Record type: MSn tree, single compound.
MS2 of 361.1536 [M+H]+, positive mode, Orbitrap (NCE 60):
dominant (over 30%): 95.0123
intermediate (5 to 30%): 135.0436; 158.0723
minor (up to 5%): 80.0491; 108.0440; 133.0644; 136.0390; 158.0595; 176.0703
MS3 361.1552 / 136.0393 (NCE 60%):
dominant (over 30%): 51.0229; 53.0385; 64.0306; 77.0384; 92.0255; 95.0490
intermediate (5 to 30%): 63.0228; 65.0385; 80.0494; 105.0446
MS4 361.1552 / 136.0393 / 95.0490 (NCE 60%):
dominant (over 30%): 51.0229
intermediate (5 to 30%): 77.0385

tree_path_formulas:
C22H21N2O3+, minus C15H15NO gives C7H6NO2+
{"formula": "C22H20N2O3", "name": "N-[2-(1H-indol-3-yl)-2-(4-methoxyphenyl)ethyl]furan-2-carboxamide", "smiles": "COc1ccc(C(CNC(=O)c2ccco2)c2c[nH]c3ccccc23)cc1"}
